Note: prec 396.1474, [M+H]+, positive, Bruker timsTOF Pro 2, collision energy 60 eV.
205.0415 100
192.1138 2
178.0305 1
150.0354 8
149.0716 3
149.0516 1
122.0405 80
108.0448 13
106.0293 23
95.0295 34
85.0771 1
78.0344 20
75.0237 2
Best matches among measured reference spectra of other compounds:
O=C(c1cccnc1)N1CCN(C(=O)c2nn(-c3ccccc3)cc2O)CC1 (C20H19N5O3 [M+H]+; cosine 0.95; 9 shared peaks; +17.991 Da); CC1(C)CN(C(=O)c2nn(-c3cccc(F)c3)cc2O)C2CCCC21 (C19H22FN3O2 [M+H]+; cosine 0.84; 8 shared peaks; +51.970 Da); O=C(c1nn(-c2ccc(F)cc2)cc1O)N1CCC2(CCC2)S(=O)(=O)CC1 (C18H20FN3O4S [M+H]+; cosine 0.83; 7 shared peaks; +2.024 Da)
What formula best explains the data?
C20H18FN5O3
Q: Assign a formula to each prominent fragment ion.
205.0415 C10H6FN2O2+, 106.0293 C6H4NO+, 95.0295 C6H4F+
Identify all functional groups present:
amide; benzene ring; pyridine; piperazine; pyrazole; aryl fluoride
SMILES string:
O=C(c1cccnc1)N1CCN(C(=O)c2nn(-c3ccc(F)cc3)cc2O)CC1
Any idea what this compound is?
1-(4-fluorophenyl)-3-[4-(pyridine-3-carbonyl)piperazine-1-carbonyl]-1H-pyrazol-4-ol
